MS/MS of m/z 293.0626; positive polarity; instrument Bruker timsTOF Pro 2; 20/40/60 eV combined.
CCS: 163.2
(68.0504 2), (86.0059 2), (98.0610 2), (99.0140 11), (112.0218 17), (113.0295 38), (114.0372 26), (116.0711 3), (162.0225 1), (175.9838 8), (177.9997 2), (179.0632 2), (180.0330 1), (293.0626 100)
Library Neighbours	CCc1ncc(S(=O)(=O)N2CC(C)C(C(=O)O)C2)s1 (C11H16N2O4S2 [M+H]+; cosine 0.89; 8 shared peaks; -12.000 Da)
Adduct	[M+H]+
Formula	C10H16N2O4S2
Fragments	175.9838 C5H6NO2S2+, 114.0372 C5H8NS+, 113.0295 C5H7NS+, 112.0218 C5H6NS+, 99.0140 C4H5NS+
Smiles	CCc1ncc(S(=O)(=O)N2CC(O)C(OC)C2)s1
Name	rac-(3R,4R)-1-[(2-ethyl-1,3-thiazol-5-yl)sulfonyl]-4-methoxypyrrolidin-3-ol
